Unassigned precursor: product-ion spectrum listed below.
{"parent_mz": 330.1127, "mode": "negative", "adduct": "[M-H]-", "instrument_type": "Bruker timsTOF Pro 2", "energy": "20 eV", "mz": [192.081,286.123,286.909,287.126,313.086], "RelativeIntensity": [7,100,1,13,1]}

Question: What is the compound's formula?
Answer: C13H21N3O5S
Question: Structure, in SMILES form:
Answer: NS(=O)(=O)NCC1CCCN(C(=O)C2(C(=O)O)CC=CC2)C1
